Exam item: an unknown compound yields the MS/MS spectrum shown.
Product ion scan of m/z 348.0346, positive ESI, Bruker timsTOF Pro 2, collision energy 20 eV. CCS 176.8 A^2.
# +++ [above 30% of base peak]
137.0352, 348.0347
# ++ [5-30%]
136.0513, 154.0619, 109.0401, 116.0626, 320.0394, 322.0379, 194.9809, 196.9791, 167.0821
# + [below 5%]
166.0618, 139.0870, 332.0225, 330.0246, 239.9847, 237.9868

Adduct [M+H]+ -> M = 348.0346 - 1.0073 = 347.0273 Da
The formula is C15H14BrN3O2 (+1.1 ppm, RDBE 10).
MS2 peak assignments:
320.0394 C14H15BrN3O+, loss of carbon monoxide (CO)
194.9809 C9H8Br+, loss of C6H7N3O2
154.0619 C6H8N3O2+, loss of C9H7Br
137.0352 C6H5N2O2+, loss of C9H10BrN
136.0513 C6H6N3O+, loss of C9H9BrO
116.0626 C9H8+, loss of C6H7BrN3O2
109.0401 C5H5N2O+, loss of C10H10BrNO
Substructure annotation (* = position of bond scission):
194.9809 *C1(c2cccc(Br)c2)CC1
154.0619 *NC(=O)c1ccc(OC)nn1
137.0352 *C(=O)c1ccc(OC)nn1
116.0626 *c1cccc(C2(*)CC2)c1
Structure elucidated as COc1ccc(C(=O)NC2(c3cccc(Br)c3)CC2)nn1; its formula is C15H14BrN3O2.
